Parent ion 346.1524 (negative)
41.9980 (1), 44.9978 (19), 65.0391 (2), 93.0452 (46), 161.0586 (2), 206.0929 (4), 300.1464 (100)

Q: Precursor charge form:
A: [M+HCOO]-
Q: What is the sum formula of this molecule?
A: C15H19N5O2
Q: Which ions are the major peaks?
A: 300.1464 C15H18N5O2-; 206.0929 C10H12N3O2-; 93.0452 C5H5N2-
Q: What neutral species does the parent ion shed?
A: CH2O2 (formic acid from the adduct) to 300.1464
Q: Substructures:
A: amide; pyrazole
Q: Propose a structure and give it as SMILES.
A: Cc1nnccc1C(=O)NCC1(c2cnn(C)c2)CCCO1
Q: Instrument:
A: Orbitrap ID-X
Q: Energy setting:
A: NCE 15/20/60 merged
